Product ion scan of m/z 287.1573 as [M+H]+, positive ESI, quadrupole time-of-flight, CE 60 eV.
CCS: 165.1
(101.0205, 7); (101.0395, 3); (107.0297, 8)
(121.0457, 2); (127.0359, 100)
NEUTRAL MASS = 286.1493
CANDIDATE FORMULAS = C7H20F2N8S (+0.2 ppm), C14H20F2N2O2 (+2.6 ppm), C8H22N4O7 (+4.1 ppm), C19H23Cl (+4.2 ppm), C13H22N2O5 (-10.0 ppm); 20 CHNOPSFCl formulas within 10 ppm
FORMULA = C14H20F2N2O2
PRECURSOR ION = C14H21F2N2O2+
GROUPS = alcohol, urea, benzene ring, aryl fluoride
SMILES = CC(O)CNC(=O)NC(c1ccc(F)cc1F)C(C)C
